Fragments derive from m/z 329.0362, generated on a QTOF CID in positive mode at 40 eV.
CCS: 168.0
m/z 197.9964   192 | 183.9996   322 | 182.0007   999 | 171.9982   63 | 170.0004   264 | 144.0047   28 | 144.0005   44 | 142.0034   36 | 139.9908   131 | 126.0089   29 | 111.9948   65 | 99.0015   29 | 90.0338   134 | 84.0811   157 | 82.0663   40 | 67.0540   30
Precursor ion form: [M+H-H2O]+. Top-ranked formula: C13H15ClN2O5S. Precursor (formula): C13H14ClN2O4S+. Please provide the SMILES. CC1(CO)CCN1S(=O)(=O)c1cc2c(cc1Cl)NC(=O)CO2.
